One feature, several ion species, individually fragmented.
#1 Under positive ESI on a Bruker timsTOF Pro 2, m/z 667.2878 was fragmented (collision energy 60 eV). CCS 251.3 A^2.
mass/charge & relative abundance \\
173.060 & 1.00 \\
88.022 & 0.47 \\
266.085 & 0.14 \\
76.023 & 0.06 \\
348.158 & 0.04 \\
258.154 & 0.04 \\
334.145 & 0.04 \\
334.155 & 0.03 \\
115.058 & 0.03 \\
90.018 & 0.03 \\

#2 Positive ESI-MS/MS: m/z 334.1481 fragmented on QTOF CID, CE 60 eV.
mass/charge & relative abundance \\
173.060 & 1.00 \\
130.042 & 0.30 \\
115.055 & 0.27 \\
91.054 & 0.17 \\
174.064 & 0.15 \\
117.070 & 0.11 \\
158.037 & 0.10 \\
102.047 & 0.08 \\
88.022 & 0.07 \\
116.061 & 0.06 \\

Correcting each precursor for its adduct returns 333.1403 from 667.2878 as [2M+H]+; 333.1408 from 334.1481 as [M+H]+.
formula	C18H23NO3S
fragments	from the [M+H]+ precursor, 173.060 C11H9O2+, 130.042 C9H6O+, 117.070 C9H9+, 115.055 C9H7+, 91.054 C7H7+
smiles	CCc1ccc2occ(C(=O)N3CCS(=O)C(C)(C)CC3)c2c1
